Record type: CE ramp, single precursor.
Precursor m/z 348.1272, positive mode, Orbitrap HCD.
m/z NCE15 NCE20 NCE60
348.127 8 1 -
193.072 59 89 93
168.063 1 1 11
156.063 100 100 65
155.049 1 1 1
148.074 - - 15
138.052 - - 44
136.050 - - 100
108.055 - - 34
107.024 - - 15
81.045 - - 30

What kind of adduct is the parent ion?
[M+H]+
Major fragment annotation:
193.072 C8H9N4O2+, 168.063 C6H9F3NO+, 156.063 C5H9F3NO+, 148.074 C7H8N4+, 138.052 C5H7F3N+
What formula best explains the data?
C13H16F3N5O3
Predicted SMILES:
Cn1c(=O)c2[nH]c(CN3CCC(O)(C(F)(F)F)C3)nc2n(C)c1=O
